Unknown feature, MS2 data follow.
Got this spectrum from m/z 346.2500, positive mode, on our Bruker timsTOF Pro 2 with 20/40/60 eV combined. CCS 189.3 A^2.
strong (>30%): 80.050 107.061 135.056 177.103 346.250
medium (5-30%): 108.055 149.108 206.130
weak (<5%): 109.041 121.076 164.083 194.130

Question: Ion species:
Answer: [M+H]+
Question: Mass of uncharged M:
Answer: 345.2416
Question: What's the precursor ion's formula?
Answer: C20H32N3O2+
Question: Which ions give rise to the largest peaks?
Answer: 206.130 C11H16N3O+, 177.103 C10H13N2O+, 135.056 C7H7N2O+, 107.061 C6H7N2+, 80.050 C5H6N+
Question: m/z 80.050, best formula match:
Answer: C5H6N+
Question: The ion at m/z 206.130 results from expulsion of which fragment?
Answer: C9H16O
Question: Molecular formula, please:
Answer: C20H31N3O2
Question: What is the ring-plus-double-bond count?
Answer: 7
Question: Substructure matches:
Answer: amide, pyrazole
Question: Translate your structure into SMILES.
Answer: CC(C)C1N(C(=O)c2cnn(C(C)C)c2C2CC2)CC12CCOCC2
